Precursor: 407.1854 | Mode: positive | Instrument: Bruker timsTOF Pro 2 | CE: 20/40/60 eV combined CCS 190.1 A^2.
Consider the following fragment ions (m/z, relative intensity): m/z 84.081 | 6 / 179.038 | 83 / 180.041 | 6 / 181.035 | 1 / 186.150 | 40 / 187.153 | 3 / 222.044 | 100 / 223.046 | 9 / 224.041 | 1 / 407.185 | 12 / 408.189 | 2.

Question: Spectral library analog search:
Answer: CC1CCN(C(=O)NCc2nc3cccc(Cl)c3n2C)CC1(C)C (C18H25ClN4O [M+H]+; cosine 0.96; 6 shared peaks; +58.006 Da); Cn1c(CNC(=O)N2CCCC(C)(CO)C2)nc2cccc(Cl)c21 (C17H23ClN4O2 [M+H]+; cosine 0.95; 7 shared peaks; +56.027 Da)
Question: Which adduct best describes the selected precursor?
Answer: [M+H]+
Question: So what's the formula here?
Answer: C20H27ClN4O3
Question: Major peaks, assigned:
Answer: 222.044 C10H9ClN3O+, 186.150 C10H20NO2+, 179.038 C9H8ClN2+, 84.081 C5H10N+
Question: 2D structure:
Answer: C(NC(=O)N1CCC(OCC2CCOC2)CC1)c1nc2cccc(Cl)c2n1C
